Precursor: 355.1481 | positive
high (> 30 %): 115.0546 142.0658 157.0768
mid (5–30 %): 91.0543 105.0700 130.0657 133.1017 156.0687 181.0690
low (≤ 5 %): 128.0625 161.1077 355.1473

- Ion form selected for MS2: [M+H]+
- Formulas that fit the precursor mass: C20H22N2O2S (+1.8 ppm), C10H23N6O6P (-2.4 ppm), C17H20F6O (-2.9 ppm); 80 CHNOPSFCl formulas within 10 ppm
- Based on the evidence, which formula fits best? C20H22N2O2S
- Which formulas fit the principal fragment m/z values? 157.0768 C10H9N2+; 142.0658 C10H8N+; 115.0546 C9H7+
- Name: 4-(butan-2-yl)-N-[(isoquinolin-1-yl)methyl]benzene-1-sulfonamide
- Structure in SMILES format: c1cc(S(=O)(=O)NCc2nccc3ccccc23)ccc1C(C)CC
- Instrument: Bruker timsTOF Pro 2
- Collision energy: 40 eV
- Collision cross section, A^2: 190.3
